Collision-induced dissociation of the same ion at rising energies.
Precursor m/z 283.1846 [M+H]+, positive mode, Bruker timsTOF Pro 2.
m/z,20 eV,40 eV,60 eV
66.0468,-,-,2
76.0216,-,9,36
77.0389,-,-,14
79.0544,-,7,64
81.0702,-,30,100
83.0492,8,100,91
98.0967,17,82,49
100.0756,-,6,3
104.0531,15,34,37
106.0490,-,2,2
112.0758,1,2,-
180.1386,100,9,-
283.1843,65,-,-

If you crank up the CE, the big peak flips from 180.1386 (C11H18NO+) to 81.0702 (C6H9+).
1. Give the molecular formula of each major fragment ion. 180.1386 C11H18NO+; 104.0531 C4H10NS+; 98.0967 C6H12N+; 83.0492 C5H7O+; 81.0702 C6H9+; 79.0544 C6H7+; 77.0389 C6H5+; 76.0216 C2H6NS+
2. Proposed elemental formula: C15H26N2OS
3. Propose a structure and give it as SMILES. CC1CC1C(=O)NCC1(N2CCSCC2)CCCC1
4. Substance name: 2-methyl-N-{[1-(thiomorpholin-4-yl)cyclopentyl]methyl}cyclopropane-1-carboxamide
